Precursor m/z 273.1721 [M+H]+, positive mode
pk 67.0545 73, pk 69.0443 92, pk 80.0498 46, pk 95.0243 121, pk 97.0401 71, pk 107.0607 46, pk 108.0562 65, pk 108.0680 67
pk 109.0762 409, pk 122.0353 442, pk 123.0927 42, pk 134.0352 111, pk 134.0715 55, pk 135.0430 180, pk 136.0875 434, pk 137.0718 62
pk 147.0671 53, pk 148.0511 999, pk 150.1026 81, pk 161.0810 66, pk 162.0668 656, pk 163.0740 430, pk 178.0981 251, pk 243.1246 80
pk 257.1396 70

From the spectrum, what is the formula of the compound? C15H20N4O. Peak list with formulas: 162.0668 C8H8N3O+; 136.0875 C7H10N3+; 122.0353 C5H4N3O+. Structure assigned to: N-(2-tert-butylpyrimidin-5-yl)-1-cyanocyclopentane-1-carboxamide. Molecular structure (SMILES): CC(C)(C)c1ncc(NC(=O)C2(C#N)CCCC2)cn1. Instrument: Bruker timsTOF Pro 2. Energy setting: 60 eV. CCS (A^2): 175.0.
